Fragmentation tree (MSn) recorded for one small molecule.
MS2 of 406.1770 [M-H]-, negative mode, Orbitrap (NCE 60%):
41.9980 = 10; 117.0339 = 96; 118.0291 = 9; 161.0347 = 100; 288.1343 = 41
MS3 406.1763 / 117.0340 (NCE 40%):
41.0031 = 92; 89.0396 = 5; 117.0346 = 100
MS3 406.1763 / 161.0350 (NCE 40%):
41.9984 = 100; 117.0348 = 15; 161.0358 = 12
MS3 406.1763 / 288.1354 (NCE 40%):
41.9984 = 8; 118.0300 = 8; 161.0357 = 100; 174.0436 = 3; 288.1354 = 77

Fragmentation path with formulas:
C23H24N3O4-, minus C15H19N3O3 gives C8H5O-
C23H24N3O4-, minus C15H19NO2 gives C8H5N2O2-
C23H24N3O4-, minus C8H6O gives C15H18N3O3-
Q: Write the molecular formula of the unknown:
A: C23H25N3O4
Q: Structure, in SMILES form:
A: O=C(Nc1ccccc1C(=O)NCCCN1CCOCC1)c1cc2ccccc2o1
